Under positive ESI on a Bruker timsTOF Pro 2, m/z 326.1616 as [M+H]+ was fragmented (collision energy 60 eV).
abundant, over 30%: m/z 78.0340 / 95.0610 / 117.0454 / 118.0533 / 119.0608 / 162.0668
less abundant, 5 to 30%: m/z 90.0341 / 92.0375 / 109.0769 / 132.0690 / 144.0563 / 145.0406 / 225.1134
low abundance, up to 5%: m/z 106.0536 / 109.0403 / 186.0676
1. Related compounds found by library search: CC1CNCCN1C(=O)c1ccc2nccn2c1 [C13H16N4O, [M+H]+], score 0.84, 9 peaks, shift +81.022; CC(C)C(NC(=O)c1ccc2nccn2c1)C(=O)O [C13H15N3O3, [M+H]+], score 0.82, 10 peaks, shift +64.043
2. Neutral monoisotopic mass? 325.1539
3. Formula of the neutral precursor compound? C17H19N5O2
4. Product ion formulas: 162.0668 C8H8N3O+, 145.0406 C8H5N2O+, 132.0690 C8H8N2+, 119.0608 C7H7N2+, 118.0533 C7H6N2+, 117.0454 C7H5N2+, 95.0610 C5H7N2+, 78.0340 C5H4N+
5. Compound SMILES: Cn1cc(C2OCCCC2NC(=O)c2cccc3nccn23)cn1
6. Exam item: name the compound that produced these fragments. N-[(2R,3S)-2-(1-methyl-1H-pyrazol-4-yl)oxan-3-yl]imidazo[1,2-a]pyridine-5-carboxamide
